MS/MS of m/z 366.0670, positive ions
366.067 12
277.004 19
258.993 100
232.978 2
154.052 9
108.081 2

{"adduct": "[M+H]+", "neutral_mass": "365.0601", "candidate_formulas": "C16H16ClN3O3S (-1.0 ppm), C9H15F4N5O2S2 (-1.7 ppm), C14H10ClF2N7O (-1.7 ppm), C17H11F4N3S (-3.4 ppm); 64 CHNOPSFCl formulas within 5 ppm", "formula": "C16H16ClN3O3S", "smiles": "Cc1ccccc1N1C(=O)c2cc(S(N)(=O)=O)c(Cl)cc2NC1C", "name": "BIDD:GT0410", "instrument": "Orbitrap ID-X", "collision_energy": "NCE 20%"}
